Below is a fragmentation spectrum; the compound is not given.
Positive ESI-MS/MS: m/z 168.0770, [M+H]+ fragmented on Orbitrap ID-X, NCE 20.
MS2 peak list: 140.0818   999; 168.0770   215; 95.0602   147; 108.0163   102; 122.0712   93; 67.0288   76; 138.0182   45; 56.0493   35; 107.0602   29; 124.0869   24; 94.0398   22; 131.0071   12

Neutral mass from [M+H]+: 168.0770 - 1.0073 = 167.0697 Da.
Within 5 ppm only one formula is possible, C7H9N3O2, with an error of +1.5 ppm and RDBE 5.
Product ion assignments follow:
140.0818 C6H10N3O+, loss of carbon monoxide (CO)
122.0712 C6H8N3+, loss of formic acid (or H2O + CO) (CH2O2)
The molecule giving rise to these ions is CCNc1cncc(C(=O)O)n1 (C7H9N3O2).
